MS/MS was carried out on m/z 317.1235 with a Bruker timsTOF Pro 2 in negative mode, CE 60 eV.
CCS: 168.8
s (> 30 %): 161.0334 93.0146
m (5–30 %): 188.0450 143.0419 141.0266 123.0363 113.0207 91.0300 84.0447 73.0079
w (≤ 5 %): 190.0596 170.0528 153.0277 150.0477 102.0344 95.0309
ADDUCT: [M-H]-
FORMULA: C13H17F3N4O2
SMILES: NCC1CCC(C(=O)N2CCc3[nH]nc(C(F)(F)F)c3C2)O1
